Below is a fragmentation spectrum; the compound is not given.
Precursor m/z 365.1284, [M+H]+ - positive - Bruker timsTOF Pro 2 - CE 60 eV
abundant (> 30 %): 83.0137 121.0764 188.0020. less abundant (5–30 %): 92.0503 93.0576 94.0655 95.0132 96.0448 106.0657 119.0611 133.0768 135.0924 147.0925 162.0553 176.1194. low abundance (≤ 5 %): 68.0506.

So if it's [M+H]+, the molecule itself is 365.1284 - 1.0073 = 364.1211 Da.
109 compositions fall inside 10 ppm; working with C16H20N4O4S (+1.6 ppm; RDBE 9).
Which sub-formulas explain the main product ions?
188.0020 C6H6NO4S+, loss of C10H15N3
162.0553 C9H8NO2+, loss of C7H13N3O2S
135.0924 C8H11N2+, loss of C8H10N2O4S
121.0764 C7H9N2+, loss of C9H12N2O4S
119.0611 C7H7N2+, loss of C9H14N2O4S
96.0448 C5H6NO+, loss of C11H15N3O3S
95.0132 C5H3O2+, loss of C11H18N4O2S
94.0655 C6H8N+, loss of C10H13N3O4S
93.0576 C6H7N+, loss of C10H14N3O4S
Proposed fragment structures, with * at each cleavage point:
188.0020 *C(=O)c1coc(S(=O)(=O)NC)c1
95.0132 *C(=O)c1coc(*)c1
94.0655 *c1cnccc1C
93.0576 *c1cnccc1C
The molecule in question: N-methyl-4-[4-(4-methylpyridin-3-yl)piperazine-1-carbonyl]furan-2-sulfonamide (C16H20N4O4S), SMILES C1CN(C(=O)c2coc(S(=O)(=O)NC)c2)CCN1c1cnccc1C.
Isomers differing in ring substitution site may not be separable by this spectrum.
